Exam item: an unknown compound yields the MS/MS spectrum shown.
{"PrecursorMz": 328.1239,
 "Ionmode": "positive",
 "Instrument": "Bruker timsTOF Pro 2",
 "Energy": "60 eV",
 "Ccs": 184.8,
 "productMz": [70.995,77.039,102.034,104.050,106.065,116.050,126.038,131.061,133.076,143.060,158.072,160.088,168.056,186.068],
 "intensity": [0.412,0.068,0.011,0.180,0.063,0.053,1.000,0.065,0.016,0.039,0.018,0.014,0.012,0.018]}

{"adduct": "[M+H]+", "formula": "C16H17N5OS", "smiles": "CCc1nc(CNC(=O)Nc2cnn(-c3ccccc3)c2)cs1", "name": "3-[(2-ethyl-1,3-thiazol-4-yl)methyl]-1-(1-phenyl-1H-pyrazol-4-yl)urea"}
